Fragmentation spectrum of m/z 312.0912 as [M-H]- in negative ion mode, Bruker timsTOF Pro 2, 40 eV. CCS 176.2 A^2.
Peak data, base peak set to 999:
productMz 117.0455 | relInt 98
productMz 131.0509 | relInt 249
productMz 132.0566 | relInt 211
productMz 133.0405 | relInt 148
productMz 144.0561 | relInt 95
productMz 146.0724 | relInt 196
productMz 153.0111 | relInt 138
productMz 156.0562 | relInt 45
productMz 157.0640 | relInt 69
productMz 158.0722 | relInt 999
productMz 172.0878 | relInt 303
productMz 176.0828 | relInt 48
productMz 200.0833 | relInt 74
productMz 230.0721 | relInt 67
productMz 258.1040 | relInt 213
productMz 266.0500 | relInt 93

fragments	258.1040 C17H12N3-, 172.0878 C10H10N3-, 158.0722 C9H8N3-, 153.0111 C8H6ClO-, 146.0724 C8H8N3-, 132.0566 C7H6N3-, 131.0509 C9H7O-, 117.0455 C7H5N2-
formula	C17H16ClN3O
smiles	Clc1ccccc1C1CN(c2nc3ccccc3[nH]2)CCO1
